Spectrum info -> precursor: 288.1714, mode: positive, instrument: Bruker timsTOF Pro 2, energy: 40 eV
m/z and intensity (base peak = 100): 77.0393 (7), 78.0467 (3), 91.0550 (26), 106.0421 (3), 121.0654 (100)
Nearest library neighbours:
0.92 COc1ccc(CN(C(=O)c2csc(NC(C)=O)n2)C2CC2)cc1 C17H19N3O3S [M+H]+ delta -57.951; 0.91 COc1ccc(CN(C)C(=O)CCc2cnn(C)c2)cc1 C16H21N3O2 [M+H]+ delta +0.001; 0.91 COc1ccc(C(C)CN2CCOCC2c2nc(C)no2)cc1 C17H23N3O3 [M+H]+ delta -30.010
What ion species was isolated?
[M+H-H2O]+
Formula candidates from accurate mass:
C16H23N3O3 (+2.4 ppm), C14H20FN7 (-5.7 ppm), C11H23F4N3O2 (+6.7 ppm); 15 CHNOPSFCl formulas within 10 ppm
Chemical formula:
C16H23N3O3
Fragment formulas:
121.0654 C8H9O+, 91.0550 C7H7+, 77.0393 C6H5+
Functional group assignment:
amide; secondary amine; benzene ring; morpholine
Q: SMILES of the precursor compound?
CNC(=O)c1cccc(CCNC(=O)C2NCCOC2C)c1
